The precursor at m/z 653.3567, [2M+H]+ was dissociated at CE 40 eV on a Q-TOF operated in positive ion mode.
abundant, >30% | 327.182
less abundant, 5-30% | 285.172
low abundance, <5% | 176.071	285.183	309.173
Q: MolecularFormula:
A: C18H22N4O2
Q: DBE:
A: 10
Q: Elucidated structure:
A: CC(=O)Nc1cc(C(=O)N2CCC(c3cnn(C)c3)C2)ccc1C
Q: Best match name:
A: N-{2-methyl-5-[3-(1-methyl-1H-pyrazol-4-yl)pyrrolidine-1-carbonyl]phenyl}acetamide
